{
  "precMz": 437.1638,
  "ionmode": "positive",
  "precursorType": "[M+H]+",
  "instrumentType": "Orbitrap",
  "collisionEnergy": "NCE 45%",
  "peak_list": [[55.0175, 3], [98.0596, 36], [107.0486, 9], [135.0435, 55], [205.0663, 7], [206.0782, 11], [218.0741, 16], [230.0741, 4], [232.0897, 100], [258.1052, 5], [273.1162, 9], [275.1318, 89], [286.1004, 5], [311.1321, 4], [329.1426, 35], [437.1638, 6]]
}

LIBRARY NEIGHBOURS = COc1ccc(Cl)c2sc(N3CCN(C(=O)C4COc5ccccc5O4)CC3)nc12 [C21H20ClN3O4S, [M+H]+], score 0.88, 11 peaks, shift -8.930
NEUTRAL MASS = 436.1569
FORMULA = C23H24N4O3S
SMILES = c1(CC)csc(-c2ccc(N3CCN(C(=O)C4COc5ccccc5O4)CC3)nc2)n1
NAME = 1-(2,3-DIHYDRO-1,4-BENZODIOXINE-2-CARBONYL)-4-[5-(4-ETHYL-1,3-THIAZOL-2-YL)PYRIDIN-2-YL]PIPERAZINE
